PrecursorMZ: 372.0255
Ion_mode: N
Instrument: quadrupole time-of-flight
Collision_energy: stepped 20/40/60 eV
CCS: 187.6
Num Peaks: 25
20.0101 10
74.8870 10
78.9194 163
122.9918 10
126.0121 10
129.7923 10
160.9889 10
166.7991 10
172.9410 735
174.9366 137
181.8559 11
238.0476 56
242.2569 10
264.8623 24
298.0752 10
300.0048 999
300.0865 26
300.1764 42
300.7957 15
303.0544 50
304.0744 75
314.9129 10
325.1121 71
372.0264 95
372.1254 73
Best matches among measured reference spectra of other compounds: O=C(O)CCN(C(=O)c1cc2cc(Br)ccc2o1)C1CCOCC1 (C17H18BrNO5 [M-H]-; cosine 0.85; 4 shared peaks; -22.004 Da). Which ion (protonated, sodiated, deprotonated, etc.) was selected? [M-H]-. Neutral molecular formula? C15H17BrFNO4. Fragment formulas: 300.0048 C12H12BrFNO2-; 172.9410 C6H3BrF-; 78.9194 Br-. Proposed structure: O=C(O)CCN(CC1CCCO1)C(=O)c1ccc(Br)c(F)c1. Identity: 3-[1-(4-bromo-3-fluorophenyl)-N-[(oxolan-2-yl)methyl]formamido]propanoic acid.
